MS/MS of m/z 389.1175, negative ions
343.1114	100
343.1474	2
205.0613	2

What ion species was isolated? [M+HCOO]-
Empirical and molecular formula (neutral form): C18H20N2O3S
What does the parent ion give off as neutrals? CH2O2 (formic acid from the adduct) to 343.1114
From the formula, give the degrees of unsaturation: 10
SMILES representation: COc1cccc(NC(=O)CNC(=O)c2cc3c(s2)CCCC3)c1
Which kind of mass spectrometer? Orbitrap ID-X
Collision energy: 15% (normalized)
